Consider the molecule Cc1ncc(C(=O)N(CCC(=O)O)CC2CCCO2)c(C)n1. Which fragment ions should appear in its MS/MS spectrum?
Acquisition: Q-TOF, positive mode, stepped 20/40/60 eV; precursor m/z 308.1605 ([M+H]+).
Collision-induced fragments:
TALL (> 30 %): m/z 135.0564 [C7H7N2O+]	308.1609 [C15H22N3O4+]
MEDIUM (5–30 %): m/z 80.0500 [C5H6N+]	94.0292 [C5H4NO+]	107.0612 [C6H7N2+]	114.0920 [C6H12NO+]	153.0666	174.1134 [C8H16NO3+]
Collision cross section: 170.7
